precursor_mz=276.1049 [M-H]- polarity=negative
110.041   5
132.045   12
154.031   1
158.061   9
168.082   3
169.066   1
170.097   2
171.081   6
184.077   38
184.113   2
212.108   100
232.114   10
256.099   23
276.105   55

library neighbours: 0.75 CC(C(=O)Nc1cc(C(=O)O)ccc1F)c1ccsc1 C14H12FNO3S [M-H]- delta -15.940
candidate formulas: C15H16FNO3 (+2.7 ppm), C11H15N7S (+4.4 ppm), C18H15NO2 (+6.8 ppm), C13H16ClN5 (+9.9 ppm); 22 CHNOPSFCl formulas within 10 ppm
formula: C15H16FNO3
fragments: 256.099 C15H14NO3-, 232.114 C14H15FNO-, 212.108 C14H14NO-, 184.077 C12H10NO-, 132.045 C8H6NO-
neutral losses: FH (hydrogen fluoride) to 256.099, CO2 (carbon dioxide) to 232.114
smiles: C1CC=C(CC(=O)Nc2cc(C(=O)O)ccc2F)CC1
name: 3-[2-(cyclohex-1-en-1-yl)acetamido]-4-fluorobenzoic acid
instrument: Bruker timsTOF Pro 2
collision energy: 20 eV
